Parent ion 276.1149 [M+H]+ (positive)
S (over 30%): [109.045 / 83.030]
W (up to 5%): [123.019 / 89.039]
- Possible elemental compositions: C14H14FN3O2 (+2.2 ppm), C13H19ClFNO2 (-4.4 ppm), C11H18ClF4N (+4.5 ppm); 22 CHNOPSFCl formulas within 10 ppm
- What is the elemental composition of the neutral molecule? C14H14FN3O2
- Report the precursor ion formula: C14H15FN3O2+
- For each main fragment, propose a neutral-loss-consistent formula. 123.019 C5H3N2O2+, 109.045 C7H6F+, 89.039 C7H5+
- Which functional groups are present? amide, benzene ring, pyrazole, aryl fluoride
- Please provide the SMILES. c1(C(=O)NCc2ccc(F)cc2)cnn2c1OCCC2
- MS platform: Bruker timsTOF Pro 2
- Collision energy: 60 eV
- Collision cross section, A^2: 164.4
